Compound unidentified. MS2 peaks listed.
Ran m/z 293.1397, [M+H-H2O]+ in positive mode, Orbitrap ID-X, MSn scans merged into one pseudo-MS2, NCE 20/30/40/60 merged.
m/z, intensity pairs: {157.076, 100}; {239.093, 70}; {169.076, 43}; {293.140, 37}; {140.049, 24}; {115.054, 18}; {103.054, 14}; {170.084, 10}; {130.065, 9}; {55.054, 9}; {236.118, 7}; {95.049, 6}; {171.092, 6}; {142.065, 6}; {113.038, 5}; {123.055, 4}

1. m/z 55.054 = C4H7+
2. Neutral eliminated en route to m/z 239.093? C4H6
3. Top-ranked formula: C17H18N4O2
4. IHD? 11
5. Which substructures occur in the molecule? alcohol; benzene ring; pyrazole
6. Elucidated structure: OC(c1ccccc1)c1cnn(Cc2nc(CC3CC3)no2)c1
